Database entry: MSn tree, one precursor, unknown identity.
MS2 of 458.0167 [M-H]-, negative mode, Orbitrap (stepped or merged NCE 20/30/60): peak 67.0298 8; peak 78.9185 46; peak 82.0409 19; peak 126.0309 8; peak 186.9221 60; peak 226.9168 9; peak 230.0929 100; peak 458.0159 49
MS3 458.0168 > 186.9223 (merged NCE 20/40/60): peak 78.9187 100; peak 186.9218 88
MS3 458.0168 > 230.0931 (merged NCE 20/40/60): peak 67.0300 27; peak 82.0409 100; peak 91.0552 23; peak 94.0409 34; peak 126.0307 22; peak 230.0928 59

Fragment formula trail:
C20H17BrN3O3S- -(C14H13N3O3)-> C6H4BrS-
C20H17BrN3O3S- -(C8H5BrOS)-> C12H12N3O2-
- Anyone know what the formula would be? C20H18BrN3O3S
- Enter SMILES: O=C(CSc1ccc(Br)cc1)Nc1cn(CCc2ccccc2)nc1C(=O)O
